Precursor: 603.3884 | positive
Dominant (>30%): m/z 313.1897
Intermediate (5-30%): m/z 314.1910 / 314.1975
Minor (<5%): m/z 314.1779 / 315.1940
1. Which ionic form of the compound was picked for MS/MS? [2M+Na]+
2. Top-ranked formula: C17H26N2O2
3. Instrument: Bruker timsTOF Pro 2
4. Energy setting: 20 eV
5. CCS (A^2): 252.0
